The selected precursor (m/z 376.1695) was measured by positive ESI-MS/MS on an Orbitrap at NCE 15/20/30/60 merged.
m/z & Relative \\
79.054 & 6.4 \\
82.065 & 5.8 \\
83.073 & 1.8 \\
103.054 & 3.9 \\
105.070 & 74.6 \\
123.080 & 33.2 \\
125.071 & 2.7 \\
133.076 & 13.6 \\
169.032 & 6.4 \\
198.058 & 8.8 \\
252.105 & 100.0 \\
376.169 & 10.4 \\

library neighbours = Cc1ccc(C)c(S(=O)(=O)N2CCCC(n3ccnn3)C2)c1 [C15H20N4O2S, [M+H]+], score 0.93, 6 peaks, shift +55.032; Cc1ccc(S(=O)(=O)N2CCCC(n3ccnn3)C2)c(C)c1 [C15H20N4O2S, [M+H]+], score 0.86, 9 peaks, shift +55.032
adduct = [M+H]+
formula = C19H25N3O3S
smiles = Cc1ccc(C)c(S(=O)(=O)N2CCCC(Oc3cc(C)nc(C)n3)C2)c1
